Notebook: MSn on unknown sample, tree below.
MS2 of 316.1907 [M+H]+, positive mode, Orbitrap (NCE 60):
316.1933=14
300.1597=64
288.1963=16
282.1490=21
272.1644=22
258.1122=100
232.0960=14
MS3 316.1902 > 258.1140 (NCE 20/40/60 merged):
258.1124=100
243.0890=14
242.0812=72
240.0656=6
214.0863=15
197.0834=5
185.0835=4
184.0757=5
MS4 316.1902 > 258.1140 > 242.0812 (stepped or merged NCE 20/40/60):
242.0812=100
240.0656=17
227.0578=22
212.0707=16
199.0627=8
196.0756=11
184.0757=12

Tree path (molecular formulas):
C19H26NO3+ -(C4H10)-> C15H16NO3+ -(CH4)-> C14H12NO3+
FORMULA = C19H25NO3
SMILES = COc1cc2c(cc1OC)C1=CC(=O)C(CC(C)C)CN1CC2
